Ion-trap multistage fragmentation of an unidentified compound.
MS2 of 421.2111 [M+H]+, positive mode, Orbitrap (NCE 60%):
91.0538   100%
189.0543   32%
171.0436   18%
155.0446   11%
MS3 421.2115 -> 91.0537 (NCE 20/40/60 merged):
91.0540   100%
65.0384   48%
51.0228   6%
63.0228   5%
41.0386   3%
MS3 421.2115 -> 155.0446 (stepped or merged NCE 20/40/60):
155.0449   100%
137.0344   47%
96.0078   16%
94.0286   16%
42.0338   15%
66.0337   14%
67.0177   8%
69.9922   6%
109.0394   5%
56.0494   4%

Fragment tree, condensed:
C25H29N2O4+ -(C18H22N2O4)-> C7H7+
C25H29N2O4+ -(C19H22O)-> C6H7N2O3+
Question: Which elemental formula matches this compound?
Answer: C25H28N2O4
Question: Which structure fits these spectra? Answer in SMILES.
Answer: C1(C(=O)OC2CCCC2C)=C(C)NC(=O)NC1c1ccccc1OCc1ccccc1
